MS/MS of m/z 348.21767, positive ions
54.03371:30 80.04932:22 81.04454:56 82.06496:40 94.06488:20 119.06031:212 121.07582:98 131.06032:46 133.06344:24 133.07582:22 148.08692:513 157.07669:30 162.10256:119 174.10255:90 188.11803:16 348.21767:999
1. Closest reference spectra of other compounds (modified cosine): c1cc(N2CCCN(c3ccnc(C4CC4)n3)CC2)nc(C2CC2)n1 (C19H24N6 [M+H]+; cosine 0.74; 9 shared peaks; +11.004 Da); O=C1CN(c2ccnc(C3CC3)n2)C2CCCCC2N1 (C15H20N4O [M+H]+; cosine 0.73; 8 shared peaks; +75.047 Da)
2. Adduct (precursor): [M+H]+
3. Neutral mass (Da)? 347.2110
4. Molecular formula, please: C21H25N5
5. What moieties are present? benzene ring, imidazole, pyrimidine
6. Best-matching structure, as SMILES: CC(C)(C)c1nc2ccccc2n1C1CN(c2ccnc(C3CC3)n2)C1
7. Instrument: Orbitrap ID-X
8. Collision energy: merged NCE 20/60
